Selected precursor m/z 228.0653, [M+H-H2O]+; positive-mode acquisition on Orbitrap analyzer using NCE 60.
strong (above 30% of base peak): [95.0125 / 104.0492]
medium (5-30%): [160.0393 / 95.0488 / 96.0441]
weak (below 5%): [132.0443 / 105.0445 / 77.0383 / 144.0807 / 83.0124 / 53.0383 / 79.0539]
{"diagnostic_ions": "77.0383 = phenyl", "formula": "C13H11NO4", "groups": "carboxylic acid, amide, benzene ring, furan", "smiles": "c1cc(C)c(NC(=O)c2ccco2)c(C(=O)O)c1"}
